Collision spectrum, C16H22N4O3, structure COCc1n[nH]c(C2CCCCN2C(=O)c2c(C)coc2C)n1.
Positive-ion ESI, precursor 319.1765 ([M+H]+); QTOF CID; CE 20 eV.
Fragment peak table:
**+++ (above 30% of base peak)** 123.0445 [C7H7O2+] 319.1771 [C16H23N4O3+]
**++ (5-30%)** 223.1193 [C10H15N4O2+] 197.1401 [C9H17N4O+] 84.0811 [C5H10N+]
**+ (below 5%)** 287.1503 [C15H19N4O2+] 191.0930 [C9H11N4O+] 206.1179 [C12H16NO2+]
Collision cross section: 173.5
